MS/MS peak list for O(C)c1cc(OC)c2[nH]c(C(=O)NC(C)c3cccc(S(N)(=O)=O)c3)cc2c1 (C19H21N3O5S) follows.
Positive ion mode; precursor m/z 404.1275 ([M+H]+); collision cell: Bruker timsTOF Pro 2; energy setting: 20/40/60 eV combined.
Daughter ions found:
abundant (> 30 %):
178.087 [C10H12NO2+], 184.044 [C8H10NO2S+], 204.067 [C11H10NO3+], 404.129 [C19H22N3O5S+]
less abundant (5–30 %):
103.055 [C8H7+], 104.063 [C8H8+], 105.069 [C8H9+], 132.045 [C8H6NO+], 146.061 [C9H8NO+], 147.069 [C9H9NO+], 148.040, 161.048 [C9H7NO2+], 163.064 [C9H9NO2+], 176.072 [C10H10NO2+], 221.093 [C11H13N2O3+], 323.140 [C19H19N2O3+]
Ion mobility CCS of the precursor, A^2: 202.6
